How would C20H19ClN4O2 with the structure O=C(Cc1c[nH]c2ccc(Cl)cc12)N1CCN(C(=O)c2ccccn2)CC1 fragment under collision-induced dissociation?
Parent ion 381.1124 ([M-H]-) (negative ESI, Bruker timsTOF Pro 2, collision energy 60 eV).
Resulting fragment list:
- tall (over 30%): 133.0405 162.0117 164.0269
- medium (5 to 30%): 78.0353 92.0510 105.0461 107.0610 119.0620 121.0404 135.0556 147.0548 159.0560 160.0873 190.0064 191.0152
- short (up to 5%): 111.0560 117.0441 145.0437 150.0122 183.0544
Collision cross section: 187.5
